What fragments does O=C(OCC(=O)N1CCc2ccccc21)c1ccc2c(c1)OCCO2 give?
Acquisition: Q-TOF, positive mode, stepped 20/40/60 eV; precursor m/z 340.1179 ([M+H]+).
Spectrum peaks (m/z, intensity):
|| m/z || norm. int. [%] ||
|| 163.040 || 100 ||
|| 107.013 || 19 ||
|| 135.045 || 17 ||
|| 221.045 || 4 ||
|| 77.039 || 2 ||
|| 79.055 || 2 ||
